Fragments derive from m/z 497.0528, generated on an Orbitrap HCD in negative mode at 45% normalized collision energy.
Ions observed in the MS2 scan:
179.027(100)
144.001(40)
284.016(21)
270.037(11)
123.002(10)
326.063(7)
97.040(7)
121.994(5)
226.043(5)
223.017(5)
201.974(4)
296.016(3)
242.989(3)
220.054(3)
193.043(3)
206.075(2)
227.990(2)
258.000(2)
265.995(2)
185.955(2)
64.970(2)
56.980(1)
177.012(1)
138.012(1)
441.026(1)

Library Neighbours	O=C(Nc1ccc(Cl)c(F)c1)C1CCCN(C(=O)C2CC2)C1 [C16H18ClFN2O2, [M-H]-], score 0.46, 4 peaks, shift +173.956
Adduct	[M-H]-
Formula	C20H20ClFN4O4S2
Groups	amide; sulfonamide; benzene ring; piperidine; thiophene; aryl fluoride; aryl chloride
Smiles	CCc1nc(-c2csc(S(=O)(=O)N3CCCC(C(=O)Nc4ccc(F)c(Cl)c4)C3)c2)no1
